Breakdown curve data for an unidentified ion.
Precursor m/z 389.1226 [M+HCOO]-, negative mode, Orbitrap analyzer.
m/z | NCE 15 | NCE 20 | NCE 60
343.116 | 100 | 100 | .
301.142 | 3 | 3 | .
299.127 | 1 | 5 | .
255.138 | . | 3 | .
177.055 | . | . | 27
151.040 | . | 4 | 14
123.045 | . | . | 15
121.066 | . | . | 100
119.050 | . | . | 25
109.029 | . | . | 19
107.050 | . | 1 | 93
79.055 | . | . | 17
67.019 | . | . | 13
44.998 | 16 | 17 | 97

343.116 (C19H19O6-) dominates at low energy and 121.066 (C8H9O-) at high energy.
1. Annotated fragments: 343.116 C19H19O6-; 177.055 C10H9O3-; 151.040 C8H7O3-; 123.045 C7H7O2-; 121.066 C8H9O-; 119.050 C8H7O-; 109.029 C6H5O2-; 107.050 C7H7O-
2. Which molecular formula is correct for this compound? C19H20O6
3. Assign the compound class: Gamma butyrolactones
4. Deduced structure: C12CCCC3=C1C(O)(CC(C)C21CC(c2ccoc2)OC1=O)OC3=O
